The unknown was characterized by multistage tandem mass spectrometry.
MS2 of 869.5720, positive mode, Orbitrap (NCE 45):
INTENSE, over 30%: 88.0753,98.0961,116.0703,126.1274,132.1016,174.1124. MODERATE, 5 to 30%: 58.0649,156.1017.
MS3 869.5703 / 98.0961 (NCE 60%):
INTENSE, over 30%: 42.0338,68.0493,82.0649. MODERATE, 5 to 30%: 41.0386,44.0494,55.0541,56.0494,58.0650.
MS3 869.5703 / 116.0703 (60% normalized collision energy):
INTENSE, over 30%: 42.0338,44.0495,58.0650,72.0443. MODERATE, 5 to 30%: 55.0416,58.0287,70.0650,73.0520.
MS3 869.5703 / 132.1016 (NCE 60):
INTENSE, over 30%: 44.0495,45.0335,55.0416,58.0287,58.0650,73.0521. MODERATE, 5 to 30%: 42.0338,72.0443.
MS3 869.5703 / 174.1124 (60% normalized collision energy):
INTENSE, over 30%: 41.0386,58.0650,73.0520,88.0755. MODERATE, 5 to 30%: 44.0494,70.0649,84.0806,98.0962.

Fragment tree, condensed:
C46H81N2O13+, minus C40H69NO13 gives C6H12N+
C46H81N2O13+, minus C41H71NO11 gives C5H10NO2+
C46H81N2O13+, minus C40H67NO11 gives C6H14NO2+
C46H81N2O13+, minus C38H65NO10 gives C8H16NO3+
Which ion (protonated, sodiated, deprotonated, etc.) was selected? [M+H]+
Deduce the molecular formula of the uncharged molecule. C46H80N2O13
Name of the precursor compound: Tilmicosin
SMILES: C1(C)CC(C)CN(CCC2CC(C)C(=O)C=CC(C)=CC(COC3OC(C)C(O)C(OC)C3OC)C(CC)OC(=O)CC(O)C(C)C2OC2OC(C)C(O)C(N(C)C)C2O)C1
